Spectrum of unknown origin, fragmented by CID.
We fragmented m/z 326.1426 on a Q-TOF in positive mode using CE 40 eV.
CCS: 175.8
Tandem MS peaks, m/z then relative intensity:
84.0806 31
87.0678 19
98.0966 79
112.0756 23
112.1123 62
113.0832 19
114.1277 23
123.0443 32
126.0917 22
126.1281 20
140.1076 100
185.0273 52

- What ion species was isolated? [M+H]+
- Neutral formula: C16H23NO4S
- Assigned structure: CS(=O)(=O)c1cccc(OCC(=O)N2CCCCCCC2)c1
- Name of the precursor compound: 1-(azocan-1-yl)-2-(3-methanesulfonylphenoxy)ethan-1-one
